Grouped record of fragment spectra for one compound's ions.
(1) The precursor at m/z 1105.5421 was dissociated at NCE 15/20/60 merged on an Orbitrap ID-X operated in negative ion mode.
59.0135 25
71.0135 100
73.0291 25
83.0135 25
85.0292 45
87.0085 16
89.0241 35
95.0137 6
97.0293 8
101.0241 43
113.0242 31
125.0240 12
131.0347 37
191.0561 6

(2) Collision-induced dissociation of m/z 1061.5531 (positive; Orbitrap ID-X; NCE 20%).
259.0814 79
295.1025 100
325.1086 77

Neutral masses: 1060.5439 from 1105.5421 as [M+HCOO]-; 1060.5458 from 1061.5531 as [M+H]+.
Give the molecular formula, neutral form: C52H84O22. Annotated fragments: from the [M+H]+ precursor, 295.1025 C11H19O9+; 259.0814 C11H15O7+. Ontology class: Terpene glycosides. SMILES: C1(O)C(CO)OC(OC2C(OC3CCC4(C)C(CCC5(C)C4CC=C4C6CC(C)(C)CCC6(C(=O)O)C(O)CC45C)C3(C)C)OC(COC3OCC(O)C(O)C3OC3OCC(O)C(O)C3O)C(O)C2O)C(O)C1O.
